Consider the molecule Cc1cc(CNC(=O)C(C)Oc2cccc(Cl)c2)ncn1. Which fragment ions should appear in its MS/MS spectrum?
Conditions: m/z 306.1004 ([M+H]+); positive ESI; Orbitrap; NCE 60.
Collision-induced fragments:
INTENSE [>30%]: 91.054 [C7H7+] / 122.071 [C6H8N3+] / 123.079 [C6H9N3+] / 155.026 [C8H8ClO+]
MODERATE [5-30%]: 95.060 [C5H7N2+] / 108.068 [C6H8N2+] / 120.057 / 124.087 [C6H10N3+] / 127.031 [C7H8Cl+] / 139.006 / 150.102 [C8H12N3+] / 160.087 [C9H10N3+]
